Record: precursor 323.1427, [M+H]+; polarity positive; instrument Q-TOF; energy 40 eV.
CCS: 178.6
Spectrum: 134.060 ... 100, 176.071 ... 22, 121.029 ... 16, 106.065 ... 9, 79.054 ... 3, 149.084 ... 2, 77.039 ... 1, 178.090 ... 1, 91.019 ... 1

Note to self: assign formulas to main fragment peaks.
176.071 C10H10NO2+, 134.060 C8H8NO+, 106.065 C7H8N+
Deduce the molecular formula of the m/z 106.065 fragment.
C7H8N+
Molecular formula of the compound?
C16H22N2O3S
Elucidated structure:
CC(=O)N(C)c1ccc(C(=O)N2CC(C)S(=O)C(C)C2)cc1
